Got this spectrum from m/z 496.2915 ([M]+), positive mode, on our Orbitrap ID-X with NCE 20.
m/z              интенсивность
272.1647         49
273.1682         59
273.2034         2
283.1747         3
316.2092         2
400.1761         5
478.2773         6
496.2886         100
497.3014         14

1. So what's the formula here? C29H40N2O5
2. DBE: 11
3. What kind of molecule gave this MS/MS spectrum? Emetine alkaloids
4. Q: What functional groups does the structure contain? methoxy; secondary amine; benzene ring; piperidine
5. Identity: challenge-213
6. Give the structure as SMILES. CCC1C[N+]2([O-])CCc3cc(OC)c(OC)cc3C2CC1CC1NCCc2cc(OC)c(OC)cc21
